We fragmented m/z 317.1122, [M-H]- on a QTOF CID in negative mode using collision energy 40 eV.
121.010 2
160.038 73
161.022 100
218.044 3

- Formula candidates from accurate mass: C14H17F3N2O3 (+1.1 ppm), C8H18F3N6O2P (+4.3 ppm), C17H16F2N2O2 (+4.7 ppm), C16H24ClFOS (-8.1 ppm); 56 CHNOPSFCl formulas within 10 ppm
- Empirical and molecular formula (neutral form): C14H17F3N2O3
- What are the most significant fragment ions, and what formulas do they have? 161.022 C7H4F3O-
- Count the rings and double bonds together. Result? 6
- SMILES: CC(C)(C)NC(=O)NC(=O)COc1cccc(C(F)(F)F)c1
- Which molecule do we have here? 3-tert-butyl-1-{2-[3-(trifluoromethyl)phenoxy]acetyl}urea
